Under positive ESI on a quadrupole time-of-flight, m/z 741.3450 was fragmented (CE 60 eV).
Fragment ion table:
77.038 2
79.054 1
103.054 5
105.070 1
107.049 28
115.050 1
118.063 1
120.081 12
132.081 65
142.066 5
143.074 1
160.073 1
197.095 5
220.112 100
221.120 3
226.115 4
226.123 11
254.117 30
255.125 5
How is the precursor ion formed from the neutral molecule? [2M+H]+
Candidate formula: C24H22N2O2
Best-matching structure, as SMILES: c1[nH]c2ccccc2c1C(CNC(=O)COc1ccccc1)c1ccccc1
